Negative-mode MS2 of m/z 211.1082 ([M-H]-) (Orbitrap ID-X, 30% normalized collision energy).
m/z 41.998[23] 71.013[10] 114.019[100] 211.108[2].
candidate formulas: C5H17ClN6O (+1.1 ppm), C8H18F2N2S (-1.9 ppm), C10H16N2O3 (-2.9 ppm)
formula: C10H16N2O3
groups: carboxylic acid; urea; piperidine; pyrrolidine
smiles: C1CC2CC1CN2C(=O)NC(C)C(=O)O
